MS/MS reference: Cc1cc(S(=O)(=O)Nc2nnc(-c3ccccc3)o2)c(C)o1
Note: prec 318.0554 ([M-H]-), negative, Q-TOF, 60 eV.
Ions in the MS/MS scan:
ProductMz: 63.9626 77.0403 89.0392 93.0347 95.0502 103.9684 104.9773 120.0332 133.0407 156.9962 159.0137 199.0184
RA: 3 8 2 64 100 7 6 6 2 6 3 56
ann: [O2S-] [C6H5-] - [C6H5O-] [C6H7O-] - - - - [C6H5O3S-] [C6H7O3S-] -
